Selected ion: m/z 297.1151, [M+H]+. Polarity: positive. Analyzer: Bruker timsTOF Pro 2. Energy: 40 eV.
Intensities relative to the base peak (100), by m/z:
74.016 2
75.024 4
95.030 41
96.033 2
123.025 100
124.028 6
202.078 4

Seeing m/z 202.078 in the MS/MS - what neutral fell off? C5H5NO. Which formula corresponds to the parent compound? C16H13FN4O. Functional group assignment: amide, benzene ring, pyridine, pyrazole, aryl fluoride. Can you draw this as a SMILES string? Cc1cc(NC(=O)c2ccc(F)cc2)n(-c2ccccn2)n1. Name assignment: 4-fluoro-N-[3-methyl-1-(pyridin-2-yl)-1H-pyrazol-5-yl]benzamide.
